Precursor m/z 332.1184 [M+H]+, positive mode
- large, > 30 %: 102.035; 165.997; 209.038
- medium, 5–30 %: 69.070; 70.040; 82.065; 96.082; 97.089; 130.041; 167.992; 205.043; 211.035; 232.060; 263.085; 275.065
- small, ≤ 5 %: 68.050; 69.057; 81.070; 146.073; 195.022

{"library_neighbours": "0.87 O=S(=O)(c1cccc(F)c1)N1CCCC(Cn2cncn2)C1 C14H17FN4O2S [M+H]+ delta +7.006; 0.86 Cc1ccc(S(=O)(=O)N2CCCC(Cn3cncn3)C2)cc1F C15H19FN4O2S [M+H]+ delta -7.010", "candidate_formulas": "C15H17N5O2S (+2.5 ppm), C20H14FN3O (-2.9 ppm), C14H19ClF5N (-4.5 ppm); 61 CHNOPSFCl formulas within 10 ppm", "formula": "C15H17N5O2S", "fragments": "263.085 C13H15N2O2S+, 209.038 C9H9N2O2S+, 205.043 C10H9N2OS+, 165.997 C7H4NO2S+, 102.035 C7H4N+, 96.082 C6H10N+, 82.065 C5H8N+, 70.040 C2H4N3+", "smiles": "N#Cc1ccc(S(=O)(=O)N2CCCC(Cn3cncn3)C2)cc1", "instrument": "Bruker timsTOF Pro 2", "collision_energy": "40 eV", "ccs": "178.2"}
